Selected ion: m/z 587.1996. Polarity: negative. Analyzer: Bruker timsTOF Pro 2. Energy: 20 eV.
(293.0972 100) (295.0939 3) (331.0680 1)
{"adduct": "[2M-H]-", "neutral_mass": "294.1038", "formula": "C14H18N2O3S"}
